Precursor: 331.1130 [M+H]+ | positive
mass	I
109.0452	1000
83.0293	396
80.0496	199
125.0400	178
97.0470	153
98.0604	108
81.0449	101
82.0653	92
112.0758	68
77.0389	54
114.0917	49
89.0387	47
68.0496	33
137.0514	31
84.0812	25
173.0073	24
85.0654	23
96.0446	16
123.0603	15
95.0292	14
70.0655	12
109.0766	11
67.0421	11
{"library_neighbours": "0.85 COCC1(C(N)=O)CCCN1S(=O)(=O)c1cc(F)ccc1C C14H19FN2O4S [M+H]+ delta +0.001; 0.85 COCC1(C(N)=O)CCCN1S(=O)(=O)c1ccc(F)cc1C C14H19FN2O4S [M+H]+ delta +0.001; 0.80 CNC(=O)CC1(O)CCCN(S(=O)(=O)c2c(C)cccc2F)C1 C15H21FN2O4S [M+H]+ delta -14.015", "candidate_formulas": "C9H14F4N6O3 (-1.9 ppm), C14H19FN2O4S (+2.3 ppm), C11H24Cl2N4OS (+2.8 ppm), C12H23ClO8 (-7.3 ppm); 74 CHNOPSFCl formulas within 10 ppm", "formula": "C14H19FN2O4S", "fragments": "109.0452 C7H6F+, 98.0604 C5H8NO+, 80.0496 C5H6N+", "diagnostic_ions": "109.0452 = fluorobenzyl, 77.0389 = phenyl", "smiles": "COCC1(C(N)=O)CCCN1S(=O)(=O)c1ccc(C)cc1F", "instrument": "Bruker timsTOF Pro 2", "collision_energy": "60 eV", "ccs": "166.6"}
